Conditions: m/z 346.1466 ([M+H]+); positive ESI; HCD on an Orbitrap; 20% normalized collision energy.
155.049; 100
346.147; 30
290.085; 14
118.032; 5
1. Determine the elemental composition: C19H23NO3S
2. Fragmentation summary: 290.085 C15H16NO3S+, 155.049 C11H7O+, 118.032 C4H8NOS+
3. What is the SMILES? CC(C)(C)S(=O)(=O)C1CCN(C(=O)c2ccc3ccccc3c2)C1
